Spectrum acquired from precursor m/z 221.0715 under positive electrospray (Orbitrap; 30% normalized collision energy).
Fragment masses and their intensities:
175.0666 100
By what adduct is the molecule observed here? [M+H]+. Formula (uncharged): C11H9FN2O2. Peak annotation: 175.0666 C10H8FN2+. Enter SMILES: O=C(O)Cc1ccn(-c2ccc(F)cc2)n1.
